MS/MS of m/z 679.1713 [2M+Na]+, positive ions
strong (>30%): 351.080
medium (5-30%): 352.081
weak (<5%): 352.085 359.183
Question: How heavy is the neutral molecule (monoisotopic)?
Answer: 328.0915
Question: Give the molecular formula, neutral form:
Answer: C14H20N2O3S2
Question: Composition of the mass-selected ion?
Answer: C28H40N4NaO6S4+
Question: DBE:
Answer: 6
Question: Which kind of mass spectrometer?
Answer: Bruker timsTOF Pro 2
Question: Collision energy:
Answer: stepped 20/40/60 eV
Question: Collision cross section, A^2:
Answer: 255.1
